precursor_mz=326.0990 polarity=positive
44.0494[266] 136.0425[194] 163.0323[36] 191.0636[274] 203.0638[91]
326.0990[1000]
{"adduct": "[M+H]+", "neutral_mass": "325.0919", "formula": "C14H19N3O2S2", "fragments": "191.0636 C10H11N2S+, 136.0425 C4H10NO2S+, 44.0494 C2H6N+", "rdbe": "7", "smiles": "c1sccc1-c1cc(C2CC2)n(CCNS(=O)(=O)CC)n1", "instrument": "Orbitrap ID-X", "collision_energy": "stepped or merged NCE 20/45/60"}
